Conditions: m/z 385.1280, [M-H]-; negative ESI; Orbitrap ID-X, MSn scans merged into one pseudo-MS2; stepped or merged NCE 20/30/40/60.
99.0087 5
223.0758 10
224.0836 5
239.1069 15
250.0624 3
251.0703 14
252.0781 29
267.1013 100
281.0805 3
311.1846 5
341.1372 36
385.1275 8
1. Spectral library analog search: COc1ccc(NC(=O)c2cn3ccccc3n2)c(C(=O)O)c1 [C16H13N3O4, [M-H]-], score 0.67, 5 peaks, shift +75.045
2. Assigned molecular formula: C21H22O7
3. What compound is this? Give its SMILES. COCC1OC(=O)c2coc3c2C1(C)C1=C(C3=O)C2CCC(=O)C2(C)CC1O
